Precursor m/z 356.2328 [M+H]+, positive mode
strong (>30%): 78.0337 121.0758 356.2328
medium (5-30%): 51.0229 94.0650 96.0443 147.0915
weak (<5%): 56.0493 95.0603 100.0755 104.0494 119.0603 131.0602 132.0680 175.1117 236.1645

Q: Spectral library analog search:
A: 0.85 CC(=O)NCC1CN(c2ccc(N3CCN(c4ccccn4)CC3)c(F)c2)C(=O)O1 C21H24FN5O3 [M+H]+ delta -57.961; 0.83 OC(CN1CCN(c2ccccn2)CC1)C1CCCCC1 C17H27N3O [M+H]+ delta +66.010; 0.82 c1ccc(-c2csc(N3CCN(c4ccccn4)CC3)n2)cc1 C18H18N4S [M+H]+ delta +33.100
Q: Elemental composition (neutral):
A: C21H29N3O2
Q: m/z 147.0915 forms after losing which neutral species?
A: C12H19NO2
Q: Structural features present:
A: alcohol; tertiary amine; benzene ring; pyridine; piperazine
Q: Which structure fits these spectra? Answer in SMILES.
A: CCCc1ccc(OCC(O)CN2CCN(c3ccccn3)CC2)cc1
Q: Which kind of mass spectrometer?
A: Orbitrap ID-X, MSn scans merged into one pseudo-MS2
Q: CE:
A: merged NCE 20/30/40/45/60
